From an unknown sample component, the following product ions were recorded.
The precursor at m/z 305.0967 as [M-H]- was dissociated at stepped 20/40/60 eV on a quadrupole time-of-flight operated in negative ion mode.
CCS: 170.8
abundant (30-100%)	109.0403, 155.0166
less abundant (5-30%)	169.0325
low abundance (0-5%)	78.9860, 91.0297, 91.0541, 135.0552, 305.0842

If [M-H]- is correct, the neutral compound is 305.0967 + 1.0073 = 306.1040 Da.
51 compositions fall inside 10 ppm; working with C15H18N2O3S (+0.5 ppm; RDBE 8).
Fragment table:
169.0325 C8H9O2S-, loss of C7H8N2O
155.0166 C7H7O2S-, loss of C8H10N2O
109.0403 C5H5N2O-, loss of C10H12O2S
91.0541 C7H7-, loss of C8H10N2O3S
91.0297 C5H3N2-, loss of C10H14O3S
Annotated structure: N-[1-(4-methylbenzenesulfonyl)propan-2-yl]-1H-pyrrole-2-carboxamide (C15H18N2O3S), Cc1ccc(S(=O)(=O)CC(C)NC(=O)c2ccc[nH]2)cc1
